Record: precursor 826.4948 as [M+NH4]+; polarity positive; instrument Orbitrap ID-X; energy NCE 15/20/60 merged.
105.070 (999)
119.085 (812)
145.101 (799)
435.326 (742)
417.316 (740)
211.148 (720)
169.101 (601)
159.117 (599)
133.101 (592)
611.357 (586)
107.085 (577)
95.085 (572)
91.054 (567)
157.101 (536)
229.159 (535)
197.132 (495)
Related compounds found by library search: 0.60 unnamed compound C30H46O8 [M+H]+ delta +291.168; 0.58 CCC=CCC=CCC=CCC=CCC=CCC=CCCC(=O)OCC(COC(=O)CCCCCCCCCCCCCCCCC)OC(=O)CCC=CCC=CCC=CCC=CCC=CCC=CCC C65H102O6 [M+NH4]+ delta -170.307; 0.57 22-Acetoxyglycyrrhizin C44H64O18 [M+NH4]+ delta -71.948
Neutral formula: C43H68O14
Biosynthetic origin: Terpenoids / Triterpenoids
Output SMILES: OC1C(O)C(OC2CCC3(C)C(CCC4(C)C3CC=C3C5CC(C)(C)C(OC(=O)C(C)CC)C(O)C5(COC(C)=O)C(O)CC34C)C2(C)CO)OC(C(=O)O)C1O
So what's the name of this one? Gymnemic acid II
Source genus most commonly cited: Gymnema
